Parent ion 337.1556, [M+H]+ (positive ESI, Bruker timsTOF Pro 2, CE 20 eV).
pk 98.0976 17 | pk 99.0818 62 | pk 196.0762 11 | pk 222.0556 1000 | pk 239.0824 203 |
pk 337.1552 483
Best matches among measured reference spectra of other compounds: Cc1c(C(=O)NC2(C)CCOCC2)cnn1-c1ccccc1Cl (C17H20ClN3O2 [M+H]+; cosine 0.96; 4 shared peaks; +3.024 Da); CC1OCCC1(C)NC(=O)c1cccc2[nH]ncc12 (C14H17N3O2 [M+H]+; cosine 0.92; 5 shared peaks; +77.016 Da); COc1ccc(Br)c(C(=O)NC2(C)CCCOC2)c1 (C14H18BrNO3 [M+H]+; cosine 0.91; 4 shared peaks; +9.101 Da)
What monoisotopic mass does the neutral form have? 336.1474
Chemical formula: C20H20N2O3
What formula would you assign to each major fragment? 239.0824 C14H11N2O2+; 222.0556 C14H8NO2+; 99.0818 C6H11O+
What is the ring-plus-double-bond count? 12
Give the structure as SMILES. c1ccc(-c2nc3ccc(C(=O)NCC4(C)CCCO4)cc3o2)cc1
